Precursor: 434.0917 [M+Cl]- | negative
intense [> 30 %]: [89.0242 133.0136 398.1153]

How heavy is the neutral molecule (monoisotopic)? 399.1228
Formulas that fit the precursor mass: C14H19FN7O4P (+0.7 ppm), C18H20F3N3O2S (-1.3 ppm), C11H20F2N7O5P (-2.2 ppm), C11H17F4N9OS (+2.5 ppm), C19H21F3NO3P (+3.0 ppm); 77 CHNOPSFCl formulas within 5 ppm
What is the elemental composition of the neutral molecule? C18H20F3N3O2S
Key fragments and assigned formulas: 398.1153 C18H19F3N3O2S-
What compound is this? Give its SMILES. Cc1ccc2c(c1)C1CN(C)CCC1N2S(=O)(=O)c1c[nH]c(C(F)(F)F)c1
Instrument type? Orbitrap ID-X
Collision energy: stepped or merged NCE 15/20/60
